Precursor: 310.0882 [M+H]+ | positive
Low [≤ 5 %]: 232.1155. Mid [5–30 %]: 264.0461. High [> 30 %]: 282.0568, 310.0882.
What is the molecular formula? C15H13F2NO4
Assign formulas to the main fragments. 282.0568 C13H10F2NO4+; 264.0461 C13H8F2NO3+
Degrees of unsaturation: 9
Identify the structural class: Quinolones and derivatives
Structure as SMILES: CCOC(=O)c1cn2c3c(c(F)c(F)cc3c1=O)OCC2C
Instrument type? Orbitrap ID-X
Collision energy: NCE 20%
